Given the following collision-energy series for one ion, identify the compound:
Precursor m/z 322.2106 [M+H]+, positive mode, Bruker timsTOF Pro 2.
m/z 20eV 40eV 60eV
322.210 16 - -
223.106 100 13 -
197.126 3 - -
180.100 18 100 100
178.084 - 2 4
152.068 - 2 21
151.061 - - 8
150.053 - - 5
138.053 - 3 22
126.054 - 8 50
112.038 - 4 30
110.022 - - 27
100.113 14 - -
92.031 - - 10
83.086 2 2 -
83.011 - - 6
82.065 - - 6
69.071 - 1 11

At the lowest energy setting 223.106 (C9H14F3N2O+) is the base peak; at the highest, 180.100 (C8H13F3N+) is.
Which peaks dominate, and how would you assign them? 223.106 C9H14F3N2O+, 180.100 C8H13F3N+, 152.068 C6H9F3N+, 138.053 C5H7F3N+, 126.054 C4H7F3N+, 112.038 C3H5F3N+, 110.022 C3H3F3N+, 100.113 C6H14N+
Best-fit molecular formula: C15H26F3N3O
Assigned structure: CC1(CNC(=O)NCC2CCN(CC(F)(F)F)CC2)CCC1
